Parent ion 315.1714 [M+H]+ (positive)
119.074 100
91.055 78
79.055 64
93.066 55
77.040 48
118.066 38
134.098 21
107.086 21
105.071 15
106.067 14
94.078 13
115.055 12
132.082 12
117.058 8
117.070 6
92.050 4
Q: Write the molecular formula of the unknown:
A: C18H22N2O3
Q: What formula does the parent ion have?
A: C18H23N2O3+
Q: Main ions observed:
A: 134.098 C9H12N+; 119.074 C8H9N+; 118.066 C8H8N+; 91.055 C7H7+; 77.040 C6H5+
Q: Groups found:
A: ester, pyridine
Q: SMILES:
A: O=c1cc(C(=O)OC(C)C)ccn1Cc1cccc(C(C)C)n1
Q: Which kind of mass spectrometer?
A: Bruker timsTOF Pro 2
Q: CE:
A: 60 eV
Q: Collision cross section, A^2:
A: 179.2
